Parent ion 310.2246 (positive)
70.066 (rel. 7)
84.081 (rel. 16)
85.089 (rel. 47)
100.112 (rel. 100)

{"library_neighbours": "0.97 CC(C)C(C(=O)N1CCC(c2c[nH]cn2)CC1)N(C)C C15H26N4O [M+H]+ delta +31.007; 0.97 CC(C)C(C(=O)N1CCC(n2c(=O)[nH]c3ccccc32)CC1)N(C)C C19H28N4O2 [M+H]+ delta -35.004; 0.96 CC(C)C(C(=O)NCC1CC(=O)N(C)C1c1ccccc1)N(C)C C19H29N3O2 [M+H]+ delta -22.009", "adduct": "[M+H]+", "formula": "C15H27N5O2", "groups": "amide; tertiary amine; piperazine", "smiles": "Cc1noc(C2CN(C(=O)C(C(C)C)N(C)C)CCN2C)n1", "instrument": "Bruker timsTOF Pro 2", "collision_energy": "60 eV", "ccs": "171.3"}
